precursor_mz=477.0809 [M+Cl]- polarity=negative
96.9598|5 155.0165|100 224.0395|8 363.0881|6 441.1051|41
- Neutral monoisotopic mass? 442.1111
- Which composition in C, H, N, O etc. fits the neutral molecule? C21H19FN4O4S
- Which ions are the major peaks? 441.1051 C21H18FN4O4S-; 96.9598 HO4S-
- Give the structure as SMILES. c1cc(S(C)(=O)=O)ccc1C1(C)NC(=O)N(Cc2ccn(-c3ccccc3F)n2)C1=O
- Which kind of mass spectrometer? Orbitrap ID-X
- Which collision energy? NCE 15/20/60 merged
